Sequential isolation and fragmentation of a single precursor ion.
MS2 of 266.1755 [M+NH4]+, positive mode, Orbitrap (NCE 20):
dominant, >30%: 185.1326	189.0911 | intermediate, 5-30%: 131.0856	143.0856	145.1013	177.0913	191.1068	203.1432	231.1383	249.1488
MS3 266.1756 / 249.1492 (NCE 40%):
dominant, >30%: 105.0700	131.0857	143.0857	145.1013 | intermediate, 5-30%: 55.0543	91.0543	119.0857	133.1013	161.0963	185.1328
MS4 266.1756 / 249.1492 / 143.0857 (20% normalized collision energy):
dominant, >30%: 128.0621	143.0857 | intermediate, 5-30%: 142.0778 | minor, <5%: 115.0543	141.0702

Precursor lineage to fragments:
C15H24NO3+, minus H3N gives C15H21O3+, minus C4H10O3 gives C11H11+
FORMULA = C15H20O3
CLASS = Terpene lactones
SMILES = C=C1C(=O)OC23C1CCC(C)C2CCC1(C)OC13
NAME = Arteannuin B
MAIN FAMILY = Asteraceae
